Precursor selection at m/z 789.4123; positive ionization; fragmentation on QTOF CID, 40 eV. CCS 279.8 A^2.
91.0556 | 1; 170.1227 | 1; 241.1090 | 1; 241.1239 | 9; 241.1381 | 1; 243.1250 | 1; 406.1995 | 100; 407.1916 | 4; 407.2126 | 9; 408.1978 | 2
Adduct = [2M+Na]+
Neutral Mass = 383.2097
Formula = C23H29NO4
Fragments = 406.1995 C23H29NNaO4+, 241.1239 C16H17O2+
Groups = amide; methoxy; benzene ring
Smiles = COc1cc(C(C)NC(=O)CC2CCCCO2)ccc1OCc1ccccc1
Name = N-{1-[4-(benzyloxy)-3-methoxyphenyl]ethyl}-2-(oxan-2-yl)acetamide
